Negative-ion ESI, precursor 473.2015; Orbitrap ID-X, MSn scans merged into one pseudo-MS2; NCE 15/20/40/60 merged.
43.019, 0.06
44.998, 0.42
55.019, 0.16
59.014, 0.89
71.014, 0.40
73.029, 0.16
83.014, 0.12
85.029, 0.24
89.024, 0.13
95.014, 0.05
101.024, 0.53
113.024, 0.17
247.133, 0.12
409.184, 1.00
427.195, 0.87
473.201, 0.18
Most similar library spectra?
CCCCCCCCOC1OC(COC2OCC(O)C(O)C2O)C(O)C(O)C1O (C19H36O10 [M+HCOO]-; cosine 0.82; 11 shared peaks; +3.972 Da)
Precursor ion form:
[M+HCOO]-
Elemental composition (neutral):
C21H32O9
Any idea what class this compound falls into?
Lipids and lipid-like molecules > Prenol lipids > Terpene lactones
Report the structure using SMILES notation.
C=C1C(=O)OC2CC(C)=C(C(C)CCCOC3OC(CO)C(O)C(O)C3O)C(O)C12
